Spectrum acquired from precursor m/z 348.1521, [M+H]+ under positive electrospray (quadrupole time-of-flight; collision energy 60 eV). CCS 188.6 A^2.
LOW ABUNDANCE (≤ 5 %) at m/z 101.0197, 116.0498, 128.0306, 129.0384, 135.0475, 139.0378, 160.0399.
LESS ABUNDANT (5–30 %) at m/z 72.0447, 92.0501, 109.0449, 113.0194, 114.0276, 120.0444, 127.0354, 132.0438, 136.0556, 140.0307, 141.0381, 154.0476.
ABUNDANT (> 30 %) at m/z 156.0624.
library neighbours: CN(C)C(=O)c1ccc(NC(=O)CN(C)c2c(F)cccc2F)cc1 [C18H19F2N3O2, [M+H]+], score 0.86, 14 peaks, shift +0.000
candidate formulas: C18H19F2N3O2 (+0.8 ppm), C11H26ClN3O7 (-3.2 ppm), C8H23ClFN9OS (+8.5 ppm); 61 CHNOPSFCl formulas within 10 ppm
formula: C18H19F2N3O2
precursor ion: C18H20F2N3O2+
fragments: 156.0624 C8H8F2N+, 154.0476 C8H6F2N+, 141.0381 C7H5F2N+, 140.0307 C7H4F2N+, 127.0354 C7H5F2+, 120.0444 C7H6NO+, 114.0276 C6H4F2+, 109.0449 C7H6F+
groups: amide, aniline nitrogen, benzene ring, aryl fluoride
smiles: CN(C)C(=O)c1ccc(NC(=O)CN(C)c2ccc(F)c(F)c2)cc1
